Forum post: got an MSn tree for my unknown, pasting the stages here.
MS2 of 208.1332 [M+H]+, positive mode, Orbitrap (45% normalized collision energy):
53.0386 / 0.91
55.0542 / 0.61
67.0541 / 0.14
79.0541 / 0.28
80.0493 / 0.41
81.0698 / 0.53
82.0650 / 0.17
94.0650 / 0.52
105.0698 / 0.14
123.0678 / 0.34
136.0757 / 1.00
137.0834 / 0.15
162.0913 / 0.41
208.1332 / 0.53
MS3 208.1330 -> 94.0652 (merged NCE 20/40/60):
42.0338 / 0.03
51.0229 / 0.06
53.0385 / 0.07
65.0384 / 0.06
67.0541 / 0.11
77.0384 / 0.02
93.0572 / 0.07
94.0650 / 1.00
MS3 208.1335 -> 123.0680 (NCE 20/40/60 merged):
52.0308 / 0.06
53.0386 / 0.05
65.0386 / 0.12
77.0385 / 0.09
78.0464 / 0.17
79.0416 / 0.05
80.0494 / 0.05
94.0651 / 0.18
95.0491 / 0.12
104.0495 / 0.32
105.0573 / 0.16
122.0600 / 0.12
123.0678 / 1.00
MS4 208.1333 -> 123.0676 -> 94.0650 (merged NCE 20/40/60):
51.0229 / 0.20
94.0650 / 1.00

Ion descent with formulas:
C12H18NO2+ -(C6H10O2)-> C6H8N+
C12H18NO2+ -(C5H9O)-> C7H9NO+ -(CHO)-> C6H8N+
Identify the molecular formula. C12H17NO2. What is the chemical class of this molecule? Pyridines and derivatives / Hydropyridines. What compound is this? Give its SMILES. Cc1cc(C2CCCCC2)n(O)c(=O)c1. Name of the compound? Ciclopirox.
